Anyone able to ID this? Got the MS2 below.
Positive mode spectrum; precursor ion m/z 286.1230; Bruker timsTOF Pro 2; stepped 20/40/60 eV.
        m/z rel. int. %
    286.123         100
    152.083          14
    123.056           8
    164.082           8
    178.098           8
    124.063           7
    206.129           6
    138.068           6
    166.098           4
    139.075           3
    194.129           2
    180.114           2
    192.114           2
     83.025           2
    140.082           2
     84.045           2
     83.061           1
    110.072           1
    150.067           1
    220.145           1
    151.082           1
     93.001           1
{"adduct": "[M+H]+", "formula": "C12H19N3O3S", "smiles": "COc1cc(C)nc(N2CCS(=O)(=O)CC(C)C2)n1"}
